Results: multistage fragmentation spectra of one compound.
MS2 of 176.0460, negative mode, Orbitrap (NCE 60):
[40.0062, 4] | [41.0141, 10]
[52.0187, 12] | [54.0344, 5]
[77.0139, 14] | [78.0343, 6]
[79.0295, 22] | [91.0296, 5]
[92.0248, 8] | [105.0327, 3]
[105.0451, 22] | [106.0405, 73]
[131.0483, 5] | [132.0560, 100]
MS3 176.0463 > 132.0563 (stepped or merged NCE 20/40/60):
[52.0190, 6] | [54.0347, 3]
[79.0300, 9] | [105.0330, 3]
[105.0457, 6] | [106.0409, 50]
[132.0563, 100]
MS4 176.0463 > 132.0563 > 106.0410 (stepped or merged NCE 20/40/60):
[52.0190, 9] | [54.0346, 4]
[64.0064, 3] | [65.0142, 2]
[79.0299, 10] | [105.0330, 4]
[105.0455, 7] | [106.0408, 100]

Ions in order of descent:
C8H6N3O2- -(CO2)-> C7H6N3- -(C2H2)-> C5H4N3-
ADDUCT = [M-H]-
FORMULA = C8H7N3O2
SMILES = Cc1nc2ncccn2c1C(=O)O
